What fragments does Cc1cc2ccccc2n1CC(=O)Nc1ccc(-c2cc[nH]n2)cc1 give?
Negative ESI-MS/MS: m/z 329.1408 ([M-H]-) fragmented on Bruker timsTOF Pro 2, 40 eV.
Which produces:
strong (>30%): 130.0654 [C9H8N-] 158.0726 [C9H8N3-] 184.0518 [C10H6N3O-]
medium (5-30%): 129.0578 [C9H7N-] 142.0659 [C10H8N-] 144.0813 [C10H10N-] 170.0611 [C11H8NO-]
weak (<5%): 157.0638 [C11H9O-] 329.1426 [C20H17N4O-]
CCS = 188.2
